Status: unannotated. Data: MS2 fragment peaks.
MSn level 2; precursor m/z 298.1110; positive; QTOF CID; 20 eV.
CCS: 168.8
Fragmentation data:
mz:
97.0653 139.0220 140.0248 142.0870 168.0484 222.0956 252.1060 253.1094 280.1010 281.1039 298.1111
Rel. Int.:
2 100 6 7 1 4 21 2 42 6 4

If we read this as [M+H]+, the neutral should be 298.1110 - 1.0073 = 297.1037 Da.
10 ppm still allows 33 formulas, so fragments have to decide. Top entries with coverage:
C14H19NO4S +0.8 ppm, 93%
C8H20N5O3PS +4.3 ppm, 93%
C12H16FN5OS -7.5 ppm, 67%
Result: C14H19NO4S (+0.8 ppm, RDBE 6). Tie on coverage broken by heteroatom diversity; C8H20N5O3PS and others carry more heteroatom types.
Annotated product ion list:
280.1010 C14H18NO3S+, loss of water (H2O)
252.1060 C13H18NO2S+, loss of formic acid (or H2O + CO) (CH2O2)
222.0956 C12H16NOS+, loss of C2H4O3
142.0870 C7H12NO2+, loss of C7H8O2S
139.0220 C7H7OS+, loss of C7H13NO3
Interpreted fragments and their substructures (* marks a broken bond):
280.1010 *C(=O)C1(CNC(=O)c2cc(C)c(C)s2)CCOCC1
252.1060 *C1(CNC(=O)c2cc(C)c(C)s2)CCOCC1
139.0220 *C(=O)c1cc(C)c(C)s1
Spectrum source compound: N(CC1(C(=O)O)CCOCC1)C(=O)c1cc(C)c(C)s1, C14H19NO4S.
